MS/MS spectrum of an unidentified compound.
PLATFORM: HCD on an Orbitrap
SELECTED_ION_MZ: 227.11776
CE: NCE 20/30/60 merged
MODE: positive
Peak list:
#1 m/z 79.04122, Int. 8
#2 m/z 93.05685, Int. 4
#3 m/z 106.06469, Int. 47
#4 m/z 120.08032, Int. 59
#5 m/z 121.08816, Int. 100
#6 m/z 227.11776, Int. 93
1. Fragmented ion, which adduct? [M+H]+
2. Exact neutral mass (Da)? 226.1106
3. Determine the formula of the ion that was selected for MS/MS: C14H15N2O+
4. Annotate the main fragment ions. 121.08816 C8H11N+; 120.08032 C8H10N+; 106.06469 C7H8N+; 79.04122 C5H5N+
5. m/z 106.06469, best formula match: C7H8N+
6. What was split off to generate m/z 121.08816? C6H4NO
7. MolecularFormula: C14H14N2O
8. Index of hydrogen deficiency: 9
9. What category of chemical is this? Organooxygen compounds / Carbonyl compounds
10. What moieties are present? ketone, pyridine
11. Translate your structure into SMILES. CC(C)(C(=O)c1cccnc1)c1cccnc1
12. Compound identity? metyrapone
